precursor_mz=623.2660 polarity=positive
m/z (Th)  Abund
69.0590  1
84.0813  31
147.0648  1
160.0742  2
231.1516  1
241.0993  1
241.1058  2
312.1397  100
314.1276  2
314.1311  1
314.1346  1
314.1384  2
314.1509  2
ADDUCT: [2M+H]+
FORMULA: C14H21N3O3S
FRAGMENTS: 84.0813 C5H10N+
SMILES: Cc1cc(S(N)(=O)=O)cc(NC(=O)CN(C)C2CC2)c1C
INSTRUMENT: Bruker timsTOF Pro 2
COLLISION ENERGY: 20/40/60 eV combined
CCS: 235.3
